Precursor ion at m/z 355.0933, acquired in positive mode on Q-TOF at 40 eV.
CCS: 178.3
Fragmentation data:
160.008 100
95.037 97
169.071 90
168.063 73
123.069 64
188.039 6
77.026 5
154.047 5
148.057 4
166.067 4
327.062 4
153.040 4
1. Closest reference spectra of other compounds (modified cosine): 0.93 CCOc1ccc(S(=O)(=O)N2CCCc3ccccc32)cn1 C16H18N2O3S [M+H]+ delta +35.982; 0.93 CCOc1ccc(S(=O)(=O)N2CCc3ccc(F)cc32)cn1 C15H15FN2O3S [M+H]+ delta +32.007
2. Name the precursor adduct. [M+H]+
3. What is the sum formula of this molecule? C16H16F2N2O3S
4. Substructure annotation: aniline nitrogen; sulfonamide; benzene ring; pyridine; aryl fluoride
5. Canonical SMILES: CCOc1ccc(S(=O)(=O)N2CCCc3cc(F)c(F)cc32)cn1
6. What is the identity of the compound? 1-[(6-ethoxypyridin-3-yl)sulfonyl]-6,7-difluoro-1,2,3,4-tetrahydroquinoline
